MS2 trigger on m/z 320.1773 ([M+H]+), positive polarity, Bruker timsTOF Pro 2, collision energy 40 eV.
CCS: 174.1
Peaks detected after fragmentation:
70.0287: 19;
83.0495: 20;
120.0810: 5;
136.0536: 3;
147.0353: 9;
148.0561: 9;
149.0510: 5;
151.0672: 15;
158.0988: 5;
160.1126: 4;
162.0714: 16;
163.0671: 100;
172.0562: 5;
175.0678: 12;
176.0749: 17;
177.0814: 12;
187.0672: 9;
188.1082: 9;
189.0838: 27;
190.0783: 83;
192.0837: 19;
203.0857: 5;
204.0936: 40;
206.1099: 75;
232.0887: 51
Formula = C17H22FN3O2
Smiles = COC(C)(C)CC(=O)N1CCN(c2cccc(F)c2C#N)CC1
